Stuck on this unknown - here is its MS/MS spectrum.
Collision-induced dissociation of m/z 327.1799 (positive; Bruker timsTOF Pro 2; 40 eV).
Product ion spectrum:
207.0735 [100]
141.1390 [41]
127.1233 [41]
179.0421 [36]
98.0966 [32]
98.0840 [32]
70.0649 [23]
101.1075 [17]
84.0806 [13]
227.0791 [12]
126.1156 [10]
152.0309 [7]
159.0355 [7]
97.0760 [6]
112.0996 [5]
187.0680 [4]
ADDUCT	[M+H]+
FORMULA	C16H21F3N4
SMILES	CC(CNc1ccc(C(F)(F)F)c(C#N)c1)N1CCN(C)CC1
